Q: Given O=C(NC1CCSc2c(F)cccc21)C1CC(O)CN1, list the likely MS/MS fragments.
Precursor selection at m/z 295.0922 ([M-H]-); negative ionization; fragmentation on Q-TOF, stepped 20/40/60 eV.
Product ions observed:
30-100% at m/z 267.0606 [C12H12FN2O2S-]	295.0917 [C14H16FN2O2S-].
5-30% at m/z 127.0027 [C6H4FS-]	154.0113	154.0149 [C7H5FNS-]	168.0274 [C8H7FNS-].
0-5% at m/z 140.0098 [C7H5FS-]	141.0159.
Ion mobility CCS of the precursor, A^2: 167.0
